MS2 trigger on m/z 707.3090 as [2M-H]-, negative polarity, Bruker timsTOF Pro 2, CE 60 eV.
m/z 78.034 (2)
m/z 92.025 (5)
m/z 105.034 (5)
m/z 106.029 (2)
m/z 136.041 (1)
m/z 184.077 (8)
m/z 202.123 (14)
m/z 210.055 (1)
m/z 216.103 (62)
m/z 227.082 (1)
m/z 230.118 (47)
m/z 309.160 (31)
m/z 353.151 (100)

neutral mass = 354.1580
formula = C20H22N2O4
smiles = O=C(NC1(C(=O)O)CCCCC1)c1cccc(OCc2cccnc2)c1
